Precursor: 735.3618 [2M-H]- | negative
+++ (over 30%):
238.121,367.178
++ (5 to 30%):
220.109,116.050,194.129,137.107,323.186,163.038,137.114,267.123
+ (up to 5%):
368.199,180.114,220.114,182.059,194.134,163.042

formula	C20H24N4O3
precursor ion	C40H47N8O6-
smiles	c1(C)cc(C(=O)NC(Cc2c[nH]c3ccccc23)C(=O)O)nn1C(C)(C)C
instrument	Bruker timsTOF Pro 2
collision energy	60 eV
ccs	264.5
